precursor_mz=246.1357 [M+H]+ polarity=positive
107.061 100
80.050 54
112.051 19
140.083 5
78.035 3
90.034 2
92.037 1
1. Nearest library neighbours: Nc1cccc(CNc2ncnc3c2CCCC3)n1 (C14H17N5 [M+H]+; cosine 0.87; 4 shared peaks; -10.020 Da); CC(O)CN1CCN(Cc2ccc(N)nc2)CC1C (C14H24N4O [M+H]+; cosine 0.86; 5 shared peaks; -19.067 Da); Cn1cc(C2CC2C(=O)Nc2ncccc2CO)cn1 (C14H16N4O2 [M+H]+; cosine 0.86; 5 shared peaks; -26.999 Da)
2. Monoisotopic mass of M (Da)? 245.1277
3. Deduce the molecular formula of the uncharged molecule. C12H15N5O
4. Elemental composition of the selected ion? C12H16N5O+
5. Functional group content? pyridine; pyrimidine
6. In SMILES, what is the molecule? CCOc1cc(NCc2cccnc2N)ncn1
7. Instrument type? Bruker timsTOF Pro 2
8. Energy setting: 40 eV
9. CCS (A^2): 158.8
